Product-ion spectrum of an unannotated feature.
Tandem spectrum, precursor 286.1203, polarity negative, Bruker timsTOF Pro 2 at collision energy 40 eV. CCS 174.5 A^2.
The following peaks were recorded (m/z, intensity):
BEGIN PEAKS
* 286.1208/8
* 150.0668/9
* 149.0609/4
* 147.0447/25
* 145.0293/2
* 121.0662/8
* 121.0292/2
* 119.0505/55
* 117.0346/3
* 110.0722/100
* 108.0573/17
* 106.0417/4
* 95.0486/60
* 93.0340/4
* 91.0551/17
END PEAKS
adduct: [M-H]-
neutral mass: 287.1270
precursor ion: C15H16N3O3-
fragments: 150.0668 C7H8N3O-; 147.0447 C9H7O2-; 121.0662 C8H9O-; 119.0505 C8H7O-; 110.0722 C5H8N3-; 108.0573 C5H6N3-; 95.0486 C6H7O-; 91.0551 C7H7-
formula: C15H17N3O3
rdbe: 9
groups: amide; benzene ring; pyrazole
smiles: Cc1cc(NC(=O)CCc2ccc3c(c2)OCO3)n(C)n1
